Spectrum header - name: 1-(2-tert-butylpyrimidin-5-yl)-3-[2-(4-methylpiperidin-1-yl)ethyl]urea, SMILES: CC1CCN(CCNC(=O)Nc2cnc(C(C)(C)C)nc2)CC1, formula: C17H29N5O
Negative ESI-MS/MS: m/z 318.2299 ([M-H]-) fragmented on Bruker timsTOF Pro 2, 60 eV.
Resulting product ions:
<peaks>
x:107.0620; I:3
x:123.0927; I:3
x:134.0729; I:61
x:135.0808; I:92
x:150.1039; I:100
</peaks>
